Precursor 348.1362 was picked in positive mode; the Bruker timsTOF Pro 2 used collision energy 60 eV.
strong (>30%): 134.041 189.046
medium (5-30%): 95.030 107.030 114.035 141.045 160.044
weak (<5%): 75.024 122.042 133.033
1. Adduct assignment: [M+H]+
2. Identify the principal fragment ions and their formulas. 189.046 C10H6FN2O+, 160.044 C9H5FN2+, 95.030 C6H4F+
3. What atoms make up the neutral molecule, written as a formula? C17H18FN3O4
4. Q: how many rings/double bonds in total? 10
5. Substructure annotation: carboxylic acid; amide; benzene ring; pyrazole; aryl fluoride
6. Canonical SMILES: O=C(O)CN(C(=O)c1ccn(-c2ccccc2F)n1)C1CCOCC1
